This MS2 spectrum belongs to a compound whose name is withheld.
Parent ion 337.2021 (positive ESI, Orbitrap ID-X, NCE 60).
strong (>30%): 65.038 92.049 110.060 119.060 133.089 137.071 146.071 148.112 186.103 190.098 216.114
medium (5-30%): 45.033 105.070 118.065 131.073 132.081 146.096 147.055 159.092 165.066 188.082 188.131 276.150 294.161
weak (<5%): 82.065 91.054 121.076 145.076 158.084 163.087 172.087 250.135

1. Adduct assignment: [M+H]+
2. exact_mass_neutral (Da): 336.1950
3. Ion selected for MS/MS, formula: C20H25N4O+
4. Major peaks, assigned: 190.098 C10H12N3O+, 146.071 C8H8N3+, 119.060 C7H7N2+
5. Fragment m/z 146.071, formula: C8H8N3+
6. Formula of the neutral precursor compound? C20H24N4O
7. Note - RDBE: 11
8. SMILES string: Cc1ccc(C)c(N2CCN(C(=O)c3cc(C4CC4)ncn3)CC2)c1
